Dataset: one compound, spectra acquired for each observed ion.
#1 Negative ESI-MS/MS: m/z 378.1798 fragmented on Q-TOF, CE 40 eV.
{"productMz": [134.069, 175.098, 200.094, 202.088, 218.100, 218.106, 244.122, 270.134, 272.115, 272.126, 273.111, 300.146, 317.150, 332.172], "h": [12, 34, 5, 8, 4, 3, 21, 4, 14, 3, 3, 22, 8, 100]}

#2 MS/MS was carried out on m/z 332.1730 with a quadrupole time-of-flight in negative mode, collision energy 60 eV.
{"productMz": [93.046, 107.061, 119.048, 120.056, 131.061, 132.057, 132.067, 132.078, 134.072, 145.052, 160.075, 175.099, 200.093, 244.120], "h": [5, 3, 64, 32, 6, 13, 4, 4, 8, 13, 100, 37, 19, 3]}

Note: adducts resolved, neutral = 333.1816 from 378.1798 as [M+HCOO]-, 333.1803 from 332.1730 as [M-H]-.
Question: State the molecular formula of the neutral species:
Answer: C16H23N5O3
Question: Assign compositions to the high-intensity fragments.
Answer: from the [M+HCOO]- precursor, 332.172 C16H22N5O3-, 300.146 C15H18N5O2-, 272.115 C13H14N5O2-, 244.122 C12H14N5O-, 175.098 C9H11N4-
Question: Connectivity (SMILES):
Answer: Cc1c(-c2cc(C(=O)NC3COCCC3OC)[nH]n2)c(C)nn1C
